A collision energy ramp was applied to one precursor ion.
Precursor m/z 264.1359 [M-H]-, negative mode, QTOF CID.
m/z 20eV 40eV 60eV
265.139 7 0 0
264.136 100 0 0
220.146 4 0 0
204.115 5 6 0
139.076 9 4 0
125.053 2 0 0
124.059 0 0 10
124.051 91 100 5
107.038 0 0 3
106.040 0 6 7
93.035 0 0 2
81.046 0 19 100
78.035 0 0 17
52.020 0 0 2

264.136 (C13H18N3O3-) dominates at low energy and 81.046 (C4H5N2-) at high energy.
fragments: 124.051 C5H6N3O-, 81.046 C4H5N2-, 78.035 C5H4N-
formula: C13H19N3O3
smiles: Cc1cc(C(=O)NC2(CC(=O)O)CCCCC2)n[nH]1
